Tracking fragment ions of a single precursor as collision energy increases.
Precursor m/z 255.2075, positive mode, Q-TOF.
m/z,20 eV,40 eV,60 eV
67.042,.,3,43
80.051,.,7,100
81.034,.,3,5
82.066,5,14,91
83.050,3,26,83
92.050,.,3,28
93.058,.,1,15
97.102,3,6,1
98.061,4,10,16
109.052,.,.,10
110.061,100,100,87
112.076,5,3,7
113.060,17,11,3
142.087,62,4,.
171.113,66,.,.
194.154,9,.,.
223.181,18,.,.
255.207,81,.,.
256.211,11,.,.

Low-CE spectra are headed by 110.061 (C6H8NO+); high-CE spectra are headed by 80.051 (C5H6N+).
Adduct	[M+H]+
Fragments	223.181 C13H23N2O+; 171.113 C8H15N2O2+; 142.087 C7H12NO2+; 113.060 C6H9O2+; 110.061 C6H8NO+; 98.061 C5H8NO+; 93.058 C6H7N+; 92.050 C6H6N+
Formula	C14H26N2O2
Smiles	C1NCCC1(COC)C(=O)NC1C(C)(C)C1(C)C
Name	3-(methoxymethyl)-N-(2,2,3,3-tetramethylcyclopropyl)pyrrolidine-3-carboxamide
